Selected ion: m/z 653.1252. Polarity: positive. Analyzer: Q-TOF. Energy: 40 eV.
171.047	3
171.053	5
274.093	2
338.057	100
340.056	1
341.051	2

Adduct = [2M+Na]+
Formula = C15H13N3O3S
Smiles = CN(c1ccccc1C(N)=O)S(=O)(=O)c1ccccc1C#N
